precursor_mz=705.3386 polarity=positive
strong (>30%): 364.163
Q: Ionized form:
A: [2M+Na]+
Q: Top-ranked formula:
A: C19H23N3O3
Q: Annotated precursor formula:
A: C38H46N6NaO6+
Q: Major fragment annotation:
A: 364.163 C19H23N3NaO3+
Q: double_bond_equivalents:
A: 10
Q: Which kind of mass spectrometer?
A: Bruker timsTOF Pro 2
Q: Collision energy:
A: 60 eV
Q: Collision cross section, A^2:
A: 244.8
